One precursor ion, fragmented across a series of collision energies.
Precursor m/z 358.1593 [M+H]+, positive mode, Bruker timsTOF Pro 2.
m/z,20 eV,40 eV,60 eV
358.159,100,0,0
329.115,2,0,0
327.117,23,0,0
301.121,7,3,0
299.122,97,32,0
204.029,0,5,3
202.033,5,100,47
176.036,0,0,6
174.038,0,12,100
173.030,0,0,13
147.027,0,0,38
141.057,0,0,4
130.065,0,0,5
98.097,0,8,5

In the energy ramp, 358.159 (C19H24N3O2S+) starts as the base peak and 174.038 (C10H8NS+) ends as it.
Question: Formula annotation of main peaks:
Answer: 327.117 C18H19N2O2S+, 299.122 C17H19N2OS+, 202.033 C11H8NOS+, 174.038 C10H8NS+, 173.030 C10H7NS+
Question: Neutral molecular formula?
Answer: C19H23N3O2S
Question: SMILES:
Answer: c1ccc(-c2ccc(C(=O)NC3(C(=O)NC)CCCCC3)c(C)n2)s1
